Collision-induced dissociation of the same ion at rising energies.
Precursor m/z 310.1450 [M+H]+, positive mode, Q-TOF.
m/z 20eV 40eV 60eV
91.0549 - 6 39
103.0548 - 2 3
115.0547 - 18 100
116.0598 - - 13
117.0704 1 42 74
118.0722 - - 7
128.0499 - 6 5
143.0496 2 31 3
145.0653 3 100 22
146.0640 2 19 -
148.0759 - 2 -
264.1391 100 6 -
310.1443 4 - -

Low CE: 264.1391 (C18H18NO+) most intense. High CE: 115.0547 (C9H7+) most intense.
Fragmentation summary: 264.1391 C18H18NO+; 145.0653 C10H9O+; 143.0496 C10H7O+; 117.0704 C9H9+; 115.0547 C9H7+; 91.0549 C7H7+. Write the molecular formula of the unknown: C19H19NO3. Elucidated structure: CC(C(=O)O)c1cccc(NC(=O)c2cccc3c2CCC3)c1.
